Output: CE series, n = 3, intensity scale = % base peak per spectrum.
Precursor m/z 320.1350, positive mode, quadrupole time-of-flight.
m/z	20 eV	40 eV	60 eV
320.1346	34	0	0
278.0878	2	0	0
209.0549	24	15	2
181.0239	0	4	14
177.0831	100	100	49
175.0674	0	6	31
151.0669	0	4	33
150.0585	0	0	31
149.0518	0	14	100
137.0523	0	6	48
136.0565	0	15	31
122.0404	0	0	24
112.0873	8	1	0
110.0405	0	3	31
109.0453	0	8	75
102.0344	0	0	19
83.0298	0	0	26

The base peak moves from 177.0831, C10H10FN2+, at the lowest energy to 149.0518, C8H6FN2+, at the highest.
The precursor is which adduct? [M+H]+
So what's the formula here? C15H18FN5S
Common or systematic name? 1-ethyl-4-fluoro-2-({[4-(propan-2-yl)-4H-1,2,4-triazol-3-yl]sulfanyl}methyl)-1H-1,3-benzodiazole
Report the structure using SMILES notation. CCn1c(CSc2nncn2C(C)C)nc2c(F)cccc21
